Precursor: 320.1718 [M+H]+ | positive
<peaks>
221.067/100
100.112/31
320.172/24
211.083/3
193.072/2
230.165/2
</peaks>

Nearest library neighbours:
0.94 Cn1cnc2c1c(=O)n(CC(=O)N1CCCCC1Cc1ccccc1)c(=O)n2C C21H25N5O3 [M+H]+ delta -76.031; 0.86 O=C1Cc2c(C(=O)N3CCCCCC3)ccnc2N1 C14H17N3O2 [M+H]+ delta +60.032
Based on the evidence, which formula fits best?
C15H21N5O3
Product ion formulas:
221.067 C9H9N4O3+, 100.112 C6H14N+
SMILES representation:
C1CN(C(=O)Cn2cnc3c(cnn3CCO)c2=O)CCC1C
Which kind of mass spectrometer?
Orbitrap ID-X
CE:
NCE 20%
